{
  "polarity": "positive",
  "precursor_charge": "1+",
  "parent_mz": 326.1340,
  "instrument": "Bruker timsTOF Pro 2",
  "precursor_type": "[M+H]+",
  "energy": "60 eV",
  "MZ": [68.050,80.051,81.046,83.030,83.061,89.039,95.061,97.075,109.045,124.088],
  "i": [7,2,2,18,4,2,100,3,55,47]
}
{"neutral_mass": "325.1260", "precursor_ion": "C15H21FN3O2S+", "fragments": "109.045 C7H6F+; 97.075 C5H9N2+; 95.061 C5H7N2+; 83.061 C4H7N2+; 68.050 C4H6N+", "diagnostic_ions": "109.045 = fluorobenzyl", "formula": "C15H20FN3O2S", "rdbe": "7", "groups": "sulfonamide, benzene ring, pyrazole, aryl fluoride", "smiles": "CCCN(Cc1cnn(C)c1)S(=O)(=O)c1cc(C)cc(F)c1", "name": "3-fluoro-5-methyl-N-[(1-methyl-1H-pyrazol-4-yl)methyl]-N-propylbenzene-1-sulfonamide"}
